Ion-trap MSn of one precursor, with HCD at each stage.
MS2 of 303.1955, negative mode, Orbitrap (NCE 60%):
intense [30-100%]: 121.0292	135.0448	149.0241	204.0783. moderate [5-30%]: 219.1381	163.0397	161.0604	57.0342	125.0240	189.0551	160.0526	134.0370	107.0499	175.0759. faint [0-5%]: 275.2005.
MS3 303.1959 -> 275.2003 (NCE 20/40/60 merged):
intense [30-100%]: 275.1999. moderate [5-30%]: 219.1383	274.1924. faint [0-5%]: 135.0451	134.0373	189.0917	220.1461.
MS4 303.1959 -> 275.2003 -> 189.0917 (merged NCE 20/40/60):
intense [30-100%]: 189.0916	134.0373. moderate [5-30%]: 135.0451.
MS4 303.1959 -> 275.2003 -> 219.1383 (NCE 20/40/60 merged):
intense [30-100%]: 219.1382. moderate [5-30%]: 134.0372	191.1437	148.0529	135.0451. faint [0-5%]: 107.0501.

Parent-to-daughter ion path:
C19H27O3- -(CO)-> C18H27O2- -(C6H14)-> C12H13O2-
C19H27O3- -(CO)-> C18H27O2- -(C4H8)-> C14H19O2-
1. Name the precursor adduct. [M-H]-
2. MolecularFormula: C19H28O3
3. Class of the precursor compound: Quinone and hydroquinone lipids
4. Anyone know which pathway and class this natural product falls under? Polyketides > Aromatic polyketides
5. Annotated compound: Flavoglaucin
6. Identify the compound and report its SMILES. CCCCCCCc1c(O)cc(CC=C(C)C)c(O)c1C=O
7. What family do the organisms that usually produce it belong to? Trichocomaceae
